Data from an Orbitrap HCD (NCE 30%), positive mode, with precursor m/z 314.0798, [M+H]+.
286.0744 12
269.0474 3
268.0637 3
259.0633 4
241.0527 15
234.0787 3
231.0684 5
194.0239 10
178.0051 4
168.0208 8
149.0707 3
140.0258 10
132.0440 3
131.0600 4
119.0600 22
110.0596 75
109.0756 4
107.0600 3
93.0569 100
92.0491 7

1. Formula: C15H12ClN5O
2. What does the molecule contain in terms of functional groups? amide; benzene ring; pyridine; aryl chloride
3. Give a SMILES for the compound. O=C(NCc1ccccn1)c1cn(-c2cccc(Cl)c2)nn1
4. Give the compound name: 1-(3-chlorophenyl)-N-(pyridin-2-ylmethyl)-1H-1,2,3-triazole-4-carboxamide
